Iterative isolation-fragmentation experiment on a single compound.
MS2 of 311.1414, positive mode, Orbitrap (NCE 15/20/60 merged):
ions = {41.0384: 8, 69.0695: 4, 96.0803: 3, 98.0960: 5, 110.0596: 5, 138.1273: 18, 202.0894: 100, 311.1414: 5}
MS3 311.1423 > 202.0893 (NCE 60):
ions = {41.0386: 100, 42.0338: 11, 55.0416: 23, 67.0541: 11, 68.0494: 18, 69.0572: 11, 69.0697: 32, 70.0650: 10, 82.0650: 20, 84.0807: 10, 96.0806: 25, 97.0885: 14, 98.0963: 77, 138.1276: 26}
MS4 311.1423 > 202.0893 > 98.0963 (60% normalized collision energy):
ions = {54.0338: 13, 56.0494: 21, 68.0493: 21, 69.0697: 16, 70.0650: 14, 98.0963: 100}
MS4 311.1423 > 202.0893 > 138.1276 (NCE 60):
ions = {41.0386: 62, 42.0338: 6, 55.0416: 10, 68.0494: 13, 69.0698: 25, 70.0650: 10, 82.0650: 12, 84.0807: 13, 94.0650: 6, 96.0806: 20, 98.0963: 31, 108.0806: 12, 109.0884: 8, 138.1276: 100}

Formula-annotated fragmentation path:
C15H23N2O3S+ -(C6H7NO)-> C9H16NO2S+ -(C3H4O2S)-> C6H12N+
C15H23N2O3S+ -(C6H7NO)-> C9H16NO2S+ -(O2S)-> C9H16N+
adduct: [M+H]+
formula: C15H22N2O3S
name: 4-{[1-(cyclopropanesulfonyl)piperidin-4-yl]methoxy}-3-methylpyridine
smiles: Cc1cnccc1OCC1CCN(S(=O)(=O)C2CC2)CC1
